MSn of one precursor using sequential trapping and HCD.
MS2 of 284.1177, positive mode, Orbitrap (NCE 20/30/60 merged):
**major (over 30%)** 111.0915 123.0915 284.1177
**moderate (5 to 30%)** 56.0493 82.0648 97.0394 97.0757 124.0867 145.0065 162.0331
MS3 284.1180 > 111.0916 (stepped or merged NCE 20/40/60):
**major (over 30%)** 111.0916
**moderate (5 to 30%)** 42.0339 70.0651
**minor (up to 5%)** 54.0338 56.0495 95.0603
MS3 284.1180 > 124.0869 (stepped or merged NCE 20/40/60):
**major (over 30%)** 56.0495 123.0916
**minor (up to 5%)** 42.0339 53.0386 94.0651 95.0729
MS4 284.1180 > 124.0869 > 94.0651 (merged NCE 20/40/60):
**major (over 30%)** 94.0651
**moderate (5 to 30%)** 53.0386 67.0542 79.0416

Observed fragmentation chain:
C11H18N5O2S+ -(C5H7N3O2S)-> C6H11N2+
C11H18N5O2S+ -(C5H8N2O2S)-> C6H10N3+ -(H2N2)-> C6H8N+
Note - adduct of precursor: [M+H]+. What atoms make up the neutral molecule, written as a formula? C11H17N5O2S. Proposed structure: Cc1nn(C)c(C)c1CNS(=O)(=O)c1ccnn1C.
